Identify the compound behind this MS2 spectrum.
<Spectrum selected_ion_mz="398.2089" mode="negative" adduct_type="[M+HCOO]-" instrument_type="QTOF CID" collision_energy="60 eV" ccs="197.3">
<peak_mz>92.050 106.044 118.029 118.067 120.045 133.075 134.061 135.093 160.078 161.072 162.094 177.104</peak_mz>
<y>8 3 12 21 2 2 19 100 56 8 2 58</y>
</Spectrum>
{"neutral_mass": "353.2103", "precursor_ion": "C22H28N3O4-", "formula": "C21H27N3O2", "rdbe": "10", "smiles": "CC(=O)Nc1cccc(C(C)NC(=O)NC(C)c2cc(C)ccc2C)c1"}
